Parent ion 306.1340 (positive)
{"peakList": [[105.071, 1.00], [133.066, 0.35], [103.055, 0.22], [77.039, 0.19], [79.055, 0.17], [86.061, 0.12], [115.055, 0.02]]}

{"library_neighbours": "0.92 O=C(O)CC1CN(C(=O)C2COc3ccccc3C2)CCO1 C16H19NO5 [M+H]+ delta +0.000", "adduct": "[M+H]+", "formula": "C16H19NO5", "smiles": "O=C(O)CC1COCCN1C(=O)C1CCOc2ccccc21", "instrument": "Bruker timsTOF Pro 2", "collision_energy": "60 eV", "ccs": "164.5"}
